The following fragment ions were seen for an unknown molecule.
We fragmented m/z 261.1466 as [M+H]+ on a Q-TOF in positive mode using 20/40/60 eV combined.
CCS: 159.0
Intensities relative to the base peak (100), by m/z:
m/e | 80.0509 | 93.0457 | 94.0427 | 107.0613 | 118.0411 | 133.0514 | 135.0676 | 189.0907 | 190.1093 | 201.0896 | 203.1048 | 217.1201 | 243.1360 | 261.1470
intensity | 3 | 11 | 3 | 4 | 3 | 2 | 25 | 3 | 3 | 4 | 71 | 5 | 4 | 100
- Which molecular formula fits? C12H16N6O
- Inferred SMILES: Nc1nc(N(CCO)C2CC2)cc(-n2cccn2)n1
